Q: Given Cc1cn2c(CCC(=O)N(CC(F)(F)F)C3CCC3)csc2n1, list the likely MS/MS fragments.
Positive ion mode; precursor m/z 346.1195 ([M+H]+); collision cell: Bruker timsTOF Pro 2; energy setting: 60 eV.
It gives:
# Peak m/z | rel. int. (%) | label
86.0058 | 3.4 | 
107.0604 | 11.9 | 
108.0686 | 6.5 | 
113.0172 | 11.0 | 
115.0327 | 3.1 | 
119.0607 | 11.7 | 
124.0222 | 4.8 | 
125.0205 | 5.8 | C4H4F3O+
133.0764 | 13.2 | 
138.0250 | 4.9 | C6H6N2S+
139.0327 | 6.2 | C6H7N2S+
151.0331 | 69.4 | 
152.0407 | 89.8 | 
153.0385 | 13.3 | 
154.0360 | 4.9 | 
165.0487 | 100.0 | 
167.0488 | 8.5 | 
193.0436 | 65.5 | C9H9N2OS+
195.0410 | 4.4 | 
318.0874 | 10.2 | C13H15F3N3OS+
CCS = 172.0
